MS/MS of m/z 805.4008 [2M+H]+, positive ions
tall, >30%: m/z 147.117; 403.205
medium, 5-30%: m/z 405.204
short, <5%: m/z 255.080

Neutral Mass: 402.1977
Formula: C22H30N2O3S
Precursor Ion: C44H61N4O6S2+
Smiles: Cc1ccc(S(C)(=O)=O)cc1NC(=O)CN(C)Cc1ccc(C(C)(C)C)cc1
Instrument: Bruker timsTOF Pro 2
Collision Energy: stepped 20/40/60 eV
Ccs: 282.2
